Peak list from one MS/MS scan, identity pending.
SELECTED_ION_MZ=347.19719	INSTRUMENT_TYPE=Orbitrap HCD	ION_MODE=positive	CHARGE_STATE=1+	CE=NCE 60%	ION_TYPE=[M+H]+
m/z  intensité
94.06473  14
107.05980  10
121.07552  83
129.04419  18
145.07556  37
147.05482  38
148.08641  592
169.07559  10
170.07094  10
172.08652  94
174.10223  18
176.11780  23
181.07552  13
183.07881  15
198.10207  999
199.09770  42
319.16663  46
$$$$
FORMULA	C20H22N6
SMILES	C1CCC1c1cc(N2CCN(c3cnc4ccccc4n3)CC2)ncn1
